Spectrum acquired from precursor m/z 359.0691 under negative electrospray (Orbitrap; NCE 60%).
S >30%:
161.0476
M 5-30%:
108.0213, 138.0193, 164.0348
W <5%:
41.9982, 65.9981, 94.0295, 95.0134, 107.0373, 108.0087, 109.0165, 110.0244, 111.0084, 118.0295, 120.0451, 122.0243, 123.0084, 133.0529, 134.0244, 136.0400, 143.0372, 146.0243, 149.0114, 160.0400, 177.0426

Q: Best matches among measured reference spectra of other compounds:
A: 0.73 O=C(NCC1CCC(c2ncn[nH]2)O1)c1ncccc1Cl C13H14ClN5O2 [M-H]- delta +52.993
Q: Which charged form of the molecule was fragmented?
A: [M-H]-
Q: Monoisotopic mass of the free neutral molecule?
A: 360.0780
Q: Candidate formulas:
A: C11H18ClF5O5 (+0.2 ppm), C16H19F2O3PS (+0.9 ppm), C10H10F6N6O2 (-1.6 ppm), C9H14F6N2O6 (+2.1 ppm), C17H16N2O5S (-4.5 ppm); 70 CHNOPSFCl formulas within 5 ppm
Q: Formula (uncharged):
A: C17H16N2O5S
Q: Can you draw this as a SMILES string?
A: CC1Oc2ccc(S(=O)(=O)N3CCOc4ccccc43)cc2NC1=O
